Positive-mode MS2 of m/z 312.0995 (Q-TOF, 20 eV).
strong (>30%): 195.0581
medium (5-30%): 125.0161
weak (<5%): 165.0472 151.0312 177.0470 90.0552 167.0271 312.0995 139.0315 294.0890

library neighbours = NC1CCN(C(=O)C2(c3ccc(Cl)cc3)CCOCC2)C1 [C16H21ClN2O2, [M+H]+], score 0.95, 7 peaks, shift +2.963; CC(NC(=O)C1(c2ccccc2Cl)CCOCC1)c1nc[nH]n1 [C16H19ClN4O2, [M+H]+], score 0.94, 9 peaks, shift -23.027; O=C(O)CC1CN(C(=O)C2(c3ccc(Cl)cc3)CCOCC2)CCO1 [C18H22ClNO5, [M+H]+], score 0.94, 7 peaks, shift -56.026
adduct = [M+H]+
formula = C15H18ClNO4
fragments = 195.0581 C11H12ClO+; 165.0472 C10H10Cl+; 125.0161 C7H6Cl+
diagnostic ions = 125.0161 = chlorobenzyl
smiles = CN(CC(=O)O)C(=O)C1(c2ccc(Cl)cc2)CCOCC1
name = 2-{1-[4-(4-chlorophenyl)oxan-4-yl]-N-methylformamido}acetic acid
